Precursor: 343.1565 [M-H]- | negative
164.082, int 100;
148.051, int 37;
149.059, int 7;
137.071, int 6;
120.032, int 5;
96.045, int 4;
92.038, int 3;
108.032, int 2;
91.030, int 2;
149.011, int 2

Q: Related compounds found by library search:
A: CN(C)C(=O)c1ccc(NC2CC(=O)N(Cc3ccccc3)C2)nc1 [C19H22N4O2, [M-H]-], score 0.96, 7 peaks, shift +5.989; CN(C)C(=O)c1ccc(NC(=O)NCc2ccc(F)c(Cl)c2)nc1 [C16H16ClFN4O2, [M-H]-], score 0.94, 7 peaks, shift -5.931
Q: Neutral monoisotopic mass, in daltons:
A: 344.1649
Q: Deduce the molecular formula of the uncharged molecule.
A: C18H21FN4O2
Q: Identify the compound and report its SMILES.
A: Cc1cc(F)ccc1C(C)NC(=O)Nc1ccc(C(=O)N(C)C)cn1
Q: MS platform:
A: Orbitrap ID-X
Q: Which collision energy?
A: NCE 60
